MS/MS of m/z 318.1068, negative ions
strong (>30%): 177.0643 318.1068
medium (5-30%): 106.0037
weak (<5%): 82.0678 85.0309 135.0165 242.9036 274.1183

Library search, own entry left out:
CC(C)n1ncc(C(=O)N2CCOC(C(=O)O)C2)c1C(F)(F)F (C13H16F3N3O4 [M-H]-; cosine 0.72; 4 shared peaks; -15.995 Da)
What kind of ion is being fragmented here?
[M-H]-
Candidate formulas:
C13H16F3N3O3 (-0.9 ppm), C21H18ClN (+4.1 ppm), C9H20F3N5S2 (+8.9 ppm); 49 CHNOPSFCl formulas within 10 ppm
What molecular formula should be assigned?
C13H16F3N3O3
Annotated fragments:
274.1183 C12H15F3N3O-, 177.0643 C7H8F3N2-, 135.0165 C4H2F3N2-
Neutral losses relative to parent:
CO2 (carbon dioxide) to 274.1183
Tentative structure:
CC(C)n1ncc(C(=O)N2CCC(C(=O)O)C2)c1C(F)(F)F
MS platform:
Bruker timsTOF Pro 2
Which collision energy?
20/40/60 eV combined
Collision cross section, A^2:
178.0
